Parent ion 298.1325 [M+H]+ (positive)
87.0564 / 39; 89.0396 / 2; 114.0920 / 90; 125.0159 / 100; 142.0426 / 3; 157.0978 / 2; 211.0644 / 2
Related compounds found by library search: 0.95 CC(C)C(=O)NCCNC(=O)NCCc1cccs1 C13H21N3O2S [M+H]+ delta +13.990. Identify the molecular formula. C14H20ClN3O2. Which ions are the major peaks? 142.0426 C7H9ClN+, 125.0159 C7H6Cl+, 114.0920 C6H12NO+, 87.0564 C3H7N2O+. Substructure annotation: amide; urea; benzene ring; aryl chloride. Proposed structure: CC(C)C(=O)NCCNC(=O)NCc1ccccc1Cl. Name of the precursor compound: N-[2-({[(2-chlorophenyl)methyl]carbamoyl}amino)ethyl]-2-methylpropanamide. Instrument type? Bruker timsTOF Pro 2. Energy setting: 40 eV. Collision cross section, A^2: 172.5.
